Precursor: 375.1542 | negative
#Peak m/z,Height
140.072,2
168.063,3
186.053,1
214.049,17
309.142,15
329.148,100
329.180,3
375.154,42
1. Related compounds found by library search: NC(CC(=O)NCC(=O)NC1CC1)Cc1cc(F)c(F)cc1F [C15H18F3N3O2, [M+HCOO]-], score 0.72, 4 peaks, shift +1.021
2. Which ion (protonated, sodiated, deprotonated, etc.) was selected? [M+HCOO]-
3. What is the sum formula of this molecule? C16H21F3N2O2
4. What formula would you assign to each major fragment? 329.148 C16H20F3N2O2-, 309.142 C16H19F2N2O2-, 214.049 C10H7F3NO-
5. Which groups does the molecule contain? alcohol; urea; benzene ring; trifluoromethyl
6. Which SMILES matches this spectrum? Cc1cc(C(F)(F)F)ccc1CNC(=O)NC1CCC(CO)C1
7. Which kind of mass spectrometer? Bruker timsTOF Pro 2
8. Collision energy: 20 eV
9. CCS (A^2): 188.1
